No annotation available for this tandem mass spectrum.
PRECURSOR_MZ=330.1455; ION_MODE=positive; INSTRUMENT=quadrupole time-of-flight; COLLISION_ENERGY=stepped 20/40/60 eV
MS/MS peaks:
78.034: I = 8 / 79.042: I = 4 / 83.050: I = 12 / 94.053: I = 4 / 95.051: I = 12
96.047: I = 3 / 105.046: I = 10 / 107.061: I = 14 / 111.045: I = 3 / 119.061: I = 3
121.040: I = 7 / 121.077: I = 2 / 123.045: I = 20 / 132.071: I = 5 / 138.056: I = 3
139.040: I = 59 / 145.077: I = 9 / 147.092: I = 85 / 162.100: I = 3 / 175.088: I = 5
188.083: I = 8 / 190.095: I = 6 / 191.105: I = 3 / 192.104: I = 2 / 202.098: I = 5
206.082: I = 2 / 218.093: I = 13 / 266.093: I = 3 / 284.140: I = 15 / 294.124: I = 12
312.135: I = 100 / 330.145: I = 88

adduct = [M+H]+
precursor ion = C17H20N3O4+
neutral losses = H2O (water) to 312.135
formula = C17H19N3O4
rdbe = 10
smiles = Cc1cc(CO)oc1C(=O)NC1CCCN(c2cccnc2)C1=O
